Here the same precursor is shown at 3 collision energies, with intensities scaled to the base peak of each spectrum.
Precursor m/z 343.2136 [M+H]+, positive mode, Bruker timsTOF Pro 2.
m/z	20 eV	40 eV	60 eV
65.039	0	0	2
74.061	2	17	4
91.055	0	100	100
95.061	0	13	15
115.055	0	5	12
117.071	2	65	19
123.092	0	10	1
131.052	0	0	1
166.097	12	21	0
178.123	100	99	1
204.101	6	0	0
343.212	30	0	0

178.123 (C11H16NO+) dominates at low energy and 91.055 (C7H7+) at high energy.
1. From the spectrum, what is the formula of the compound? C19H26N4O2
2. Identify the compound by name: 2-benzyl-N-[3-(5-methyl-1H-pyrazol-4-yl)propyl]morpholine-4-carboxamide
3. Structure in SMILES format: Cc1[nH]ncc1CCCNC(=O)N1CCOC(Cc2ccccc2)C1
